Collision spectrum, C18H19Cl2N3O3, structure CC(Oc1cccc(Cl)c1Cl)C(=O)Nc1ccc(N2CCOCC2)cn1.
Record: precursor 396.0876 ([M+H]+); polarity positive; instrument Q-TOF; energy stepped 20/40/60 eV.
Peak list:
+++ [30-100%] | 121.0639 [C8H9O+]	179.1060	206.1293 [C11H16N3O+]	396.0888 [C18H20Cl2N3O3+]
++ [5-30%] | 120.0560 [C6H6N3+]	122.0843 [C7H10N2+]	178.0981 [C9H12N3O+]	206.0929 [C10H12N3O2+]	234.1242 [C12H16N3O2+]	235.1319
+ [0-5%] | 107.0606 [C6H7N2+]	163.0871 [C9H11N2O+]	164.0928	191.1173	192.1258	217.1209
